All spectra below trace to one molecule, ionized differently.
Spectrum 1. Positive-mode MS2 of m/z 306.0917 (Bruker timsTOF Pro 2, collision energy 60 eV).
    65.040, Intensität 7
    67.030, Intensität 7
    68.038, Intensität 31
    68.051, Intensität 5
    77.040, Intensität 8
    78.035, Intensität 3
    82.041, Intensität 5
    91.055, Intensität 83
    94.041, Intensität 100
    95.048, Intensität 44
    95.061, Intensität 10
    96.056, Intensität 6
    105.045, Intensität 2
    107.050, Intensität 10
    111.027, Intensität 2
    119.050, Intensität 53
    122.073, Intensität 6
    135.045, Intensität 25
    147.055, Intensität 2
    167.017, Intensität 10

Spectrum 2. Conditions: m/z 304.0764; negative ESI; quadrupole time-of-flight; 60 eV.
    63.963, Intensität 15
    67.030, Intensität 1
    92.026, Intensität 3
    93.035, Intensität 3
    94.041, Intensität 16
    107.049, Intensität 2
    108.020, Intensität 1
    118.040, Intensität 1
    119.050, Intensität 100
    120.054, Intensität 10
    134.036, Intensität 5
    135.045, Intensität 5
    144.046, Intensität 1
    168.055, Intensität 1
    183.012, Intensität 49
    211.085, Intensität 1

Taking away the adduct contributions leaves 305.0844 from 306.0917 as [M+H]+, 305.0837 from 304.0764 as [M-H]-.
- What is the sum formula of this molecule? C14H15N3O3S
- Label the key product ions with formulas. from the [M-H]- precursor, 183.012 C8H7O3S-, 119.050 C8H7O-, 94.041 C4H4N3-, 63.963 O2S-
- Give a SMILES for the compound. C1CC1n1cc(NS(=O)(=O)c2ccc3c(c2)CCO3)cn1
